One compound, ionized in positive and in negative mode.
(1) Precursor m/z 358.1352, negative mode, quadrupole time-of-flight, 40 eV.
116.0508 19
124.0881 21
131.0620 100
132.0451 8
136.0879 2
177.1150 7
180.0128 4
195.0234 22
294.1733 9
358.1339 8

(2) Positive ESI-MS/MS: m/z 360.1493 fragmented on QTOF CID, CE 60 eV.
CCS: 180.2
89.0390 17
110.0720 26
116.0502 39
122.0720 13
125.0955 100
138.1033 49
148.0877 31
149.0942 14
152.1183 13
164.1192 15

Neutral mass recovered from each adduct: 359.1425 from 358.1352 as [M-H]-; 359.1420 from 360.1493 as [M+H]+.
What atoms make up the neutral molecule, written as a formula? C17H21N5O2S. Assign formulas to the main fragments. from the [M-H]- precursor, 195.0234 C8H7N2O2S-; 177.1150 C9H13N4-; 131.0620 C8H7N2-; 124.0881 C6H10N3-; 116.0508 C8H6N-. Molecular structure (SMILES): Cc1cccc(S(=O)(=O)NC2CCc3nnc(C(C)C)n3C2)c1C#N.
